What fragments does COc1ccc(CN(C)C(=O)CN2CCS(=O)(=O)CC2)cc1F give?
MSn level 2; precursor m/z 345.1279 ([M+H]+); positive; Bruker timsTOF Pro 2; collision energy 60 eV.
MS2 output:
**Strong** 139.0560 [C8H8FO+]
**Medium** 77.0399 / 96.0378 [C6H5F+] / 105.0344 / 109.0457 [C7H6F+] / 124.0328 [C7H5FO+] / 148.0433 [C5H10NO2S+]
**Weak** 91.0551
Collision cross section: 182.6
